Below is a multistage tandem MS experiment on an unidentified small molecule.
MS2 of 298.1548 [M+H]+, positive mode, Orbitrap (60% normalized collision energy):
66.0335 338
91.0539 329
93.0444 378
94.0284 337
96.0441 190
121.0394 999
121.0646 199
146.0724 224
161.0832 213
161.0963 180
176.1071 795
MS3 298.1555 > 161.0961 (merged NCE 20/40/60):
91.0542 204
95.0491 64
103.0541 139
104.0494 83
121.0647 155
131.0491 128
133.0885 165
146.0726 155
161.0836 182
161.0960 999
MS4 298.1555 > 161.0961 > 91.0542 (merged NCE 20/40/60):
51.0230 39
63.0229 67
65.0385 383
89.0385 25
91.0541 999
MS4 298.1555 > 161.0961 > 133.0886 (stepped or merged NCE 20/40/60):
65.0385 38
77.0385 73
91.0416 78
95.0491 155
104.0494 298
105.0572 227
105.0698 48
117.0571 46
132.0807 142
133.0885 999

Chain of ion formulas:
C17H20N3O2+ -(C6H7N3O)-> C11H13O+ -(C4H6O)-> C7H7+
formula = C17H19N3O2
smiles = C1CC(c2ccc(OC)cc2)N(C(=O)c2cncnc2C)C1
